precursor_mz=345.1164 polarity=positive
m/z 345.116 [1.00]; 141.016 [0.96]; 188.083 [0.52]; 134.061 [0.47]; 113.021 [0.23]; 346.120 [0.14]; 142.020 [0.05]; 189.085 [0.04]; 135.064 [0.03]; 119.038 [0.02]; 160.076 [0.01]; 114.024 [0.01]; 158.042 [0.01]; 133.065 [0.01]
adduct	[M+H]+
formula	C17H14F2N4O2
groups	amide; methoxy; benzene ring; aryl fluoride
smiles	c1(-c2ccc(OC)cc2)nc(CNC(=O)c2ccc(F)cc2F)n[nH]1
name	2,4-difluoro-N-{[5-(4-methoxyphenyl)-1H-1,2,4-triazol-3-yl]methyl}benzamide
instrument	Bruker timsTOF Pro 2
collision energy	20/40/60 eV combined
ccs	181.2
